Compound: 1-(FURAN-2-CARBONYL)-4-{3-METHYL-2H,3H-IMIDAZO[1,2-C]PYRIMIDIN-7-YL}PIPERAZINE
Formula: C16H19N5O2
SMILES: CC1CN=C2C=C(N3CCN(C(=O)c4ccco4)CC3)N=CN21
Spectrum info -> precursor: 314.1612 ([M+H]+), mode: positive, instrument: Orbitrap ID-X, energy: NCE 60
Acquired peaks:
42.034:2[C2H4N+] 70.065:19[C4H8N+] 95.013:80[C5H3O2+] 133.076:3[C8H9N2+] 138.055:2[C7H8NO2+] 149.095:3[C8H11N3+] 150.102:3[C8H12N3+] 152.082:11 163.086:3[C9H11N2O+] 164.070:100[C9H10NO2+] 177.113:17[C9H13N4+] 314.161:15[C16H20N5O2+]
